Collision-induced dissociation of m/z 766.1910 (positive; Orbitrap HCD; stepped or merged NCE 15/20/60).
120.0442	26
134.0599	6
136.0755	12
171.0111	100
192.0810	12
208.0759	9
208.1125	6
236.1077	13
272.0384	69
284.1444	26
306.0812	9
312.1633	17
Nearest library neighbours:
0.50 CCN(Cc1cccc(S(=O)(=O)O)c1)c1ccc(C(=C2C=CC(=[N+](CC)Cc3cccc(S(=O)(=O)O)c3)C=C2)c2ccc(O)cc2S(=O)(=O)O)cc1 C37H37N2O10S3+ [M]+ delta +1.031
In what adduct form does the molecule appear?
[M+NH4]+
Anyone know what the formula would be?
C37H36N2O9S3
Which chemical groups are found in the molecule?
aniline nitrogen, sulfonic acid, benzene ring
Which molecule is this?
Brillant blue
Candidate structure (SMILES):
CCN(Cc1cccc(S(=O)(=O)[O-])c1)c1ccc(C(=C2C=CC(=[N+](CC)Cc3cccc(S(=O)(=O)O)c3)C=C2)c2ccccc2S(=O)(=O)O)cc1
